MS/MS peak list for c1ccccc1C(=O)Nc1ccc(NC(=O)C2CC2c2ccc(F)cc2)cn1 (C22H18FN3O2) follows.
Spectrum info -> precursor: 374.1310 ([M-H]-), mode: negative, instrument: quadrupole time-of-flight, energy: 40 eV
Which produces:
strong (>30%): 135.061 212.083 374.132
medium (5-30%): 107.049 133.046 134.037 161.041 211.075 238.063 296.085
weak (<5%): 145.041 160.015
CCS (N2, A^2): 203.9
